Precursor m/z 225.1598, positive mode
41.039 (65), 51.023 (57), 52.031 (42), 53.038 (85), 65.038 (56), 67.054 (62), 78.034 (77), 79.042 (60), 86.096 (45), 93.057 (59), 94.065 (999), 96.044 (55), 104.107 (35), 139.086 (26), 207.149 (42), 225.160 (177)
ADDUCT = [M+H]+
NEUTRAL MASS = 224.1525
FORMULA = C12H20N2O2
PRECURSOR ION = C12H21N2O2+
FRAGMENTS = 94.065 C6H8N+; 78.034 C5H4N+; 53.038 C4H5+
SMILES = CC(C)C(CO)NC(=O)C(C)n1cccc1
INSTRUMENT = Orbitrap ID-X, MSn scans merged into one pseudo-MS2
COLLISION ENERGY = merged NCE 20/30/40/60
